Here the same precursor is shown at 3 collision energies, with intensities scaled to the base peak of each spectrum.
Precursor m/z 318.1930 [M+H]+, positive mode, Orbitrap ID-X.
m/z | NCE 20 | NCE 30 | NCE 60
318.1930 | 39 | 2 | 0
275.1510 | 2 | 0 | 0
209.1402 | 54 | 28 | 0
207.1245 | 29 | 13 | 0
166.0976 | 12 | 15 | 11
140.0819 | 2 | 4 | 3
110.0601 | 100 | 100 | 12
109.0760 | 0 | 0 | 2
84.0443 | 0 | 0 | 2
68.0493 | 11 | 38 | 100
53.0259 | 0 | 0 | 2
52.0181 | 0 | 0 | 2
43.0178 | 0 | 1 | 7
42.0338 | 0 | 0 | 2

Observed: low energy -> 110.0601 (C6H8NO+) base peak; high energy -> 68.0493 (C4H6N+) base peak.
1. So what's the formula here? C16H23N5O2
2. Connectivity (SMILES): n1c(OC)cc(C)nc1N1CCN(Cc2c(C)noc2C)CC1
